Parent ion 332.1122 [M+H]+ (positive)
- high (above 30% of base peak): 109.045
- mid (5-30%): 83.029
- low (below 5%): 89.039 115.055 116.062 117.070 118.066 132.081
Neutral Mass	331.1042
Formula	C18H18FNO2S
Fragments	109.045 C7H6F+
Diagnostic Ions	109.045 = fluorobenzyl
Smiles	O=C(CS(=O)Cc1ccc(F)cc1)N1CCc2ccccc2C1
Instrument	Bruker timsTOF Pro 2
Collision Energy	60 eV
Ccs	168.2
